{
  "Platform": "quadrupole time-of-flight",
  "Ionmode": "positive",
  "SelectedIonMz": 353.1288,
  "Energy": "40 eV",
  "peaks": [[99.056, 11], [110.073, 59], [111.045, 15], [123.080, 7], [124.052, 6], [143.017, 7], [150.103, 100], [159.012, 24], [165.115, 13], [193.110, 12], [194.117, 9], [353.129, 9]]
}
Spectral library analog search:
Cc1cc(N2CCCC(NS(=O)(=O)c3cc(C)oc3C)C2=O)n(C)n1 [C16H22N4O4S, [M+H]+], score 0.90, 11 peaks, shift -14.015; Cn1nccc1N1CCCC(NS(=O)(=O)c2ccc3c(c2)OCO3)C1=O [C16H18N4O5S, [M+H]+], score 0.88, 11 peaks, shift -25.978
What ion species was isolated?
[M+H]+
Candidate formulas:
C13H25N2O5PS (-1.9 ppm), C20H17FN2O3 (-2.3 ppm), C11H19F2N6O3P (-2.6 ppm), C15H20N4O4S (+2.8 ppm); 89 CHNOPSFCl formulas within 10 ppm
What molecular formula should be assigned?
C15H20N4O4S
Identify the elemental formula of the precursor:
C15H21N4O4S+
Which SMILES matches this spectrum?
Cc1cc(S(=O)(=O)NC2CCCN(c3ccnn3C)C2=O)c(C)o1
